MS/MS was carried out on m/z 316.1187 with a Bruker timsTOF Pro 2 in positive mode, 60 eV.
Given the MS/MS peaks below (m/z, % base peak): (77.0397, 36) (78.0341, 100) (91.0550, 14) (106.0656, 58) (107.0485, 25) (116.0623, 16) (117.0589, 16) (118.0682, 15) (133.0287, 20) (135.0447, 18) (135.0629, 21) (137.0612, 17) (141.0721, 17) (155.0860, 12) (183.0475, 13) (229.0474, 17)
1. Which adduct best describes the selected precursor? [M+H]+
2. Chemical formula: C17H17NO5
3. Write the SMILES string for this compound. COc1cccc(OCC(=O)NCc2cccc(C(=O)O)c2)c1
